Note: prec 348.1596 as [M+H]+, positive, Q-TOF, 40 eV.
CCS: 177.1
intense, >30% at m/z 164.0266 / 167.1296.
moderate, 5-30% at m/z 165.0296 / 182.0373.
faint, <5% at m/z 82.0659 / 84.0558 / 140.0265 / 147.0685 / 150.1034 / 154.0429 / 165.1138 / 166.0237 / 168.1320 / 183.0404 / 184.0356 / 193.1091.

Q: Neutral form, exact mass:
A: 347.1513
Q: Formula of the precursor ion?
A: C17H23ClN5O+
Q: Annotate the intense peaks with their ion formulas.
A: 193.1091 C9H13N4O+, 182.0373 C9H9ClNO+, 167.1296 C8H15N4+, 165.1138 C8H13N4+, 164.0266 C9H7ClN+, 150.1034 C8H12N3+, 140.0265 C7H7ClN+
Q: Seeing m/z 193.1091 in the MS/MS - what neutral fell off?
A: C8H10ClN
Q: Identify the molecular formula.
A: C17H22ClN5O
Q: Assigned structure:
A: CCNc1ccc(Cl)cc1C(=O)N1CCC(c2nncn2C)CC1
Q: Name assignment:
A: 4-chloro-N-ethyl-2-[4-(4-methyl-4H-1,2,4-triazol-3-yl)piperidine-1-carbonyl]aniline
